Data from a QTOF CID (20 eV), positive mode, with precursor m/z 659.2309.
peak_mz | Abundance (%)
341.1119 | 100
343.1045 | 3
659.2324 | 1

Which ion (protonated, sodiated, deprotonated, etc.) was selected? [2M+Na]+
Exact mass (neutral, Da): 318.1214
What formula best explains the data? C14H20F2N2O2S
